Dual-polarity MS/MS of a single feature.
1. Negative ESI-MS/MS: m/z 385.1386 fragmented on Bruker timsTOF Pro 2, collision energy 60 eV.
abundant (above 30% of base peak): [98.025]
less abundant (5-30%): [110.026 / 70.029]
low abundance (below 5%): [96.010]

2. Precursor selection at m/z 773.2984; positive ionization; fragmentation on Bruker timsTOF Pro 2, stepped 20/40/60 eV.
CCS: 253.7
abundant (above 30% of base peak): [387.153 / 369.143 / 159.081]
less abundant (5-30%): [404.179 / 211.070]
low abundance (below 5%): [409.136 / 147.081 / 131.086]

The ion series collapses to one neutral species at 386.1459 from 385.1386 as [M-H]-; 386.1456 from 773.2984 as [2M+H]+.
Write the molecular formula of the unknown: C18H21F3N2O4. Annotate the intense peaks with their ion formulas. from the [M-H]- precursor, 98.025 C4H4NO2-, 70.029 C3H4NO-. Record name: 2-[(3-methylphenyl)methyl]-3-{[5-oxo-1-(2,2,2-trifluoroethyl)pyrrolidin-3-yl]formamido}propanoic acid. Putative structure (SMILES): C(=O)(NCC(Cc1cccc(C)c1)C(=O)O)C1CC(=O)N(CC(F)(F)F)C1.
